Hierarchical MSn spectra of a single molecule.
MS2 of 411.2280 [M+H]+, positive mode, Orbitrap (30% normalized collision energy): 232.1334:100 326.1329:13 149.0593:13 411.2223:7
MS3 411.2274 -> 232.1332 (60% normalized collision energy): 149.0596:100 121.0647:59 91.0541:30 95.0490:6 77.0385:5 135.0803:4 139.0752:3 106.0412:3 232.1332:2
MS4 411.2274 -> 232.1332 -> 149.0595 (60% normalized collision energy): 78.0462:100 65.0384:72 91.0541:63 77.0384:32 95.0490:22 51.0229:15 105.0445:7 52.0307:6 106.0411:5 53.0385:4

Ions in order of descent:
C24H31N2O4+ -(C10H13NO2)-> C14H18NO2+ -(C5H9N)-> C9H9O2+
FORMULA	C24H30N2O4
SMILES	COc1ccc(C(=O)N2CCCC2COc2ccc(C(=O)NC(C)C)cc2)c(C)c1
NAME	4-{[1-(4-METHOXY-2-METHYLBENZOYL)PYRROLIDIN-2-YL]METHOXY}-N-(PROPAN-2-YL)BENZAMIDE
